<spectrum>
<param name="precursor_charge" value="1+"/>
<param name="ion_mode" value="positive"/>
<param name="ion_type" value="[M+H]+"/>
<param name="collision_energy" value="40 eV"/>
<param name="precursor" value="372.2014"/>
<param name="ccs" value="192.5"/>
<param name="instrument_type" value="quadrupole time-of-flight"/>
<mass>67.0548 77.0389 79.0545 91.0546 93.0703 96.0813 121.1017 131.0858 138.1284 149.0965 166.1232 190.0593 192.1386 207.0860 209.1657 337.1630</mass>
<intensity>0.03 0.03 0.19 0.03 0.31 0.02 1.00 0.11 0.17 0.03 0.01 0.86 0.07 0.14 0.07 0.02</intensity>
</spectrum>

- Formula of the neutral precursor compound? C17H24F3N5O
- Formula, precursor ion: C17H25F3N5O+
- Annotated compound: 9-amino-N-(2-{[4-(trifluoromethyl)pyrimidin-2-yl]amino}ethyl)bicyclo[3.3.1]nonane-3-carboxamide
- Propose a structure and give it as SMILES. NC1C2CCCC1CC(C(=O)NCCNc1nccc(C(F)(F)F)n1)C2
